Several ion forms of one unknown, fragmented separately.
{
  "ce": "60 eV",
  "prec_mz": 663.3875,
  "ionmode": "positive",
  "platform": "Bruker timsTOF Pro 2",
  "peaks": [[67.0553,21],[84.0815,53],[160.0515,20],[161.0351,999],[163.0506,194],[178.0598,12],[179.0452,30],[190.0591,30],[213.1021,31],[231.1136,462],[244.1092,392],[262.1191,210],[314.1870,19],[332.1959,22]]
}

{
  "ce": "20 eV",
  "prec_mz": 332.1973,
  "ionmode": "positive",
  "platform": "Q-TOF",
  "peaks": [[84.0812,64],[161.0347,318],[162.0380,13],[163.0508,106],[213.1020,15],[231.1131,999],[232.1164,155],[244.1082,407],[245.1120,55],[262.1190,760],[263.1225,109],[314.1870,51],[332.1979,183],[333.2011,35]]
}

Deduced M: 331.1901 from 663.3875 as [2M+H]+, 331.1900 from 332.1973 as [M+H]+.
Formula: C18H25N3O3
Fragments: from the [M+H]+ precursor, 262.1190 C13H16N3O3+, 244.1082 C13H14N3O2+, 231.1131 C13H15N2O2+, 163.0508 C8H7N2O2+, 161.0347 C8H5N2O2+
Smiles: CC(C)(C)Cn1c(=O)[nH]c2cccc(C(=O)NCC3CC(O)C3)c21
